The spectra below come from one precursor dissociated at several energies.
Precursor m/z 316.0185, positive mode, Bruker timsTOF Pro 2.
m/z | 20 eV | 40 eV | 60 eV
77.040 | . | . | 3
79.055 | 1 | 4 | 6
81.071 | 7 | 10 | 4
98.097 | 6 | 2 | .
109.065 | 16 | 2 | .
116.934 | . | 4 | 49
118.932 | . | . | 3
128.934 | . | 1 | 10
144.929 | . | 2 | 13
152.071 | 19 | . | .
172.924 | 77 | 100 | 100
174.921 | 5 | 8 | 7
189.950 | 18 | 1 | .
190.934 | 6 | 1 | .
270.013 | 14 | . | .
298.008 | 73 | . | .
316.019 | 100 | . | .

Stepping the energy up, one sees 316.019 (C12H15BrNO4+) lose its lead to 172.924 (C5H2BrO2+).
Adduct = [M+H]+
Fragments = 298.008 C12H13BrNO3+, 270.013 C11H13BrNO2+, 189.950 C5H5BrNO2+, 172.924 C5H2BrO2+, 152.071 C8H10NO2+, 144.929 C4H2BrO+, 128.934 C4H2Br+, 116.934 C3H2Br+
Formula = C12H14BrNO4
Smiles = CC1CCC(C(=O)O)CN1C(=O)c1occc1Br
